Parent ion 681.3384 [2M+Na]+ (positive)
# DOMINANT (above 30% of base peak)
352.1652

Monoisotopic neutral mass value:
329.1739
Formula:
C18H23N3O3
Write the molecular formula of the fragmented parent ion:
C36H46N6NaO6+
Which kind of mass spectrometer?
Bruker timsTOF Pro 2
Collision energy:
40 eV
CCS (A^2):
260.2
